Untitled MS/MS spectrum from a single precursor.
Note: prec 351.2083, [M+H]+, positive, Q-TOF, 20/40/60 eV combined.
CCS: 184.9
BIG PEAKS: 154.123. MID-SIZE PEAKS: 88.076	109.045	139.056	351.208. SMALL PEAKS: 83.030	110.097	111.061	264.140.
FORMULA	C19H27FN2O3
SMILES	COc1ccc(F)cc1CNC(=O)CC1(N2CCOCC2)CCCC1
